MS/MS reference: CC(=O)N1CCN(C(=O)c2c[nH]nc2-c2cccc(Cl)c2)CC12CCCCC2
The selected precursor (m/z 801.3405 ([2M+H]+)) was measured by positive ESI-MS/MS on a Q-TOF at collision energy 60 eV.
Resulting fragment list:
>30%: 197.1652 [C11H21N2O+]; 205.0167 [C10H6ClN2O+]
5-30%: 86.0603 [C4H8NO+]; 316.1203 [C17H19ClN3O+]; 103.0869; 179.1541 [C11H19N2+]; 307.0957 [C14H16ClN4O2+]; 112.1123 [C7H14N+]; 85.0765 [C4H9N2+]
CCS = 277.3
